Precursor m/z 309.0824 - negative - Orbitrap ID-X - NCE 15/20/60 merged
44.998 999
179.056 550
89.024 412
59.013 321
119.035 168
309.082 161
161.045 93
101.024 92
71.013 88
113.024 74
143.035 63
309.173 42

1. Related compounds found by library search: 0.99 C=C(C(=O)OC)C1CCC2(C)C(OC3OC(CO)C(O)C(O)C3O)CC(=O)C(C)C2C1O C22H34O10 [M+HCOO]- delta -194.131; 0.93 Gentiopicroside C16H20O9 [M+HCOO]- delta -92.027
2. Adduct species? [M+HCOO]-
3. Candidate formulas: C12H13FN4S (-1.1 ppm), C10H16O8 (-1.2 ppm), C6H12F4N4O3 (-1.3 ppm), C7H16F3N2O3P (-3.3 ppm), C14H14ClFN2 (+4.7 ppm); 12 CHNOPSFCl formulas within 5 ppm
4. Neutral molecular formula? C10H16O8
5. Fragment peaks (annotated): 179.056 C6H11O6-; 161.045 C6H9O5-; 119.035 C4H7O4-; 101.024 C4H5O3-; 89.024 C3H5O3-; 71.013 C3H3O2-; 59.013 C2H3O2-; 44.998 CHO2-
6. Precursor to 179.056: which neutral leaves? C5H6O4
7. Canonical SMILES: O=C1CC(OC2OC(CO)C(O)C(O)C2O)CO1
8. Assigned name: Kinsenoside
